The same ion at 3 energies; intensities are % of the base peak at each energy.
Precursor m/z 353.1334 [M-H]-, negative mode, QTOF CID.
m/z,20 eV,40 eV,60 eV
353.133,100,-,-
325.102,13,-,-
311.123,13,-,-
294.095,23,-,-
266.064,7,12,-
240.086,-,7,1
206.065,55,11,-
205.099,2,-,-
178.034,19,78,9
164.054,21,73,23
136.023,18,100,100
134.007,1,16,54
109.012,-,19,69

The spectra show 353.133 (C20H21N2O2S-) as the strongest signal at low energy, with 136.023 (C7H6NS-) taking its place at high energy.
1. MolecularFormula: C20H22N2O2S
2. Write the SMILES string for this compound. CC(=O)NC(CC(=O)NC1CCSc2ccccc21)c1ccccc1
